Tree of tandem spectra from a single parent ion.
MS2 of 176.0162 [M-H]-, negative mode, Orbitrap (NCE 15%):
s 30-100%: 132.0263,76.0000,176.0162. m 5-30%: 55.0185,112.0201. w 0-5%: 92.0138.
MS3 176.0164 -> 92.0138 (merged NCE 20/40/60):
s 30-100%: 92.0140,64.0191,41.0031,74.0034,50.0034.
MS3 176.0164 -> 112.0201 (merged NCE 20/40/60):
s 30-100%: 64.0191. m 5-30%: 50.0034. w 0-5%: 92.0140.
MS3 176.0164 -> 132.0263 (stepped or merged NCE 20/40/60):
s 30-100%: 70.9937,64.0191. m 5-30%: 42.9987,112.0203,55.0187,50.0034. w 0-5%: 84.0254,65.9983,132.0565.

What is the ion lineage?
C6H4F2NO3- -(CH2F2O2)-> C5H2NO-
C6H4F2NO3- -(CHFO2)-> C5H3FNO-
C6H4F2NO3- -(CO2)-> C5H4F2NO-
formula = C6H5F2NO3
smiles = C(C(=O)O)c1coc(C(F)F)n1
